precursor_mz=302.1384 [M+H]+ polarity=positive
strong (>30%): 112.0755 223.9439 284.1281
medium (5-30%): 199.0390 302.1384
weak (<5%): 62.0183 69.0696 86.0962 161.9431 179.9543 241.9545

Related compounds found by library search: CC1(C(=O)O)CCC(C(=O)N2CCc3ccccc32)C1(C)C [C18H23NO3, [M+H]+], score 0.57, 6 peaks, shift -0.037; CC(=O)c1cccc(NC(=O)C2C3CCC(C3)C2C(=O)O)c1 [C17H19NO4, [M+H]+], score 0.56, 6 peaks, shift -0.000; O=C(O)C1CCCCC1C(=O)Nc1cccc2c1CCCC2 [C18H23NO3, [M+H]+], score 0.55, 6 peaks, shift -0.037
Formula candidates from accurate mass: C17H19NO4 (-0.9 ppm), C9H21ClFN5O3 (-1.9 ppm), C12H19F4NO3 (+3.4 ppm), C11H25Cl2N3O2 (-4.2 ppm); 18 CHNOPSFCl formulas within 5 ppm
Elemental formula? C17H19NO4
MS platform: Orbitrap ID-X
Which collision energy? 15% (normalized)
